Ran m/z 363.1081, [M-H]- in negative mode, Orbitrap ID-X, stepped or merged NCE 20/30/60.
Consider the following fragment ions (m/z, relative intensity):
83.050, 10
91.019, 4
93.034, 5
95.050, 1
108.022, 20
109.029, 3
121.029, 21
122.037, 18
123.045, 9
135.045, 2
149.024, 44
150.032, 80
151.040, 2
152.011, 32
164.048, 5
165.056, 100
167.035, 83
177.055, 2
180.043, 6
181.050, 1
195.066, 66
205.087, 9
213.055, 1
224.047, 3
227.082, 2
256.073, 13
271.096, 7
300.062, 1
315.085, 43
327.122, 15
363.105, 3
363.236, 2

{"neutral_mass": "364.1158", "formula": "C18H20O8", "class": "Benzenoids > Benzene and substituted derivatives > Diphenylethers", "groups": "carboxylic acid, alcohol, methoxy, benzene ring", "smiles": "COc1cc(C(=O)O)ccc1Oc1ccc(C(O)C(O)CO)cc1OC", "name": "3-methoxy-4-[2-methoxy-4-(1,2,3-trihydroxypropyl)phenoxy]benzoic acid"}
